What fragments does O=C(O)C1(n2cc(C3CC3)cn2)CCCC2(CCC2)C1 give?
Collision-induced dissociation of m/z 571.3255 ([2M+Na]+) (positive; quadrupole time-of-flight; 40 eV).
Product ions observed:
Product m/z Intensity
297.158     100
189.091     4
131.059     13
Ion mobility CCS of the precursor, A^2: 244.4
